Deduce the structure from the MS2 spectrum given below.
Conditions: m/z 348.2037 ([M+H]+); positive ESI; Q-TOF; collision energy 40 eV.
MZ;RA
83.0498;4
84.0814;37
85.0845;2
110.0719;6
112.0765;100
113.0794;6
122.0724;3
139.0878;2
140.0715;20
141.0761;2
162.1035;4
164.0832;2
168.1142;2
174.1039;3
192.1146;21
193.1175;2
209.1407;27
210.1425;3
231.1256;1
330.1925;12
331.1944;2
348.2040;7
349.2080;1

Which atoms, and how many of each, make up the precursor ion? C17H26N5O3+. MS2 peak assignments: 330.1925 C17H24N5O2+, 209.1407 C10H17N4O+, 192.1146 C10H14N3O+, 162.1035 C9H12N3+, 140.0715 C7H10NO2+, 112.0765 C6H10NO+, 110.0719 C5H8N3+, 84.0814 C5H10N+. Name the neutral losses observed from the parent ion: H2O (water) to 330.1925. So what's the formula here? C17H25N5O3. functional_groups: amide, lactam, aniline nitrogen, pyrimidine. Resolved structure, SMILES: Cc1nccc(NC2COCCC2NC(=O)CN2CCCCC2=O)n1. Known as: N-[(3S,4S)-3-[(2-methylpyrimidin-4-yl)amino]oxan-4-yl]-2-(2-oxopiperidin-1-yl)acetamide.
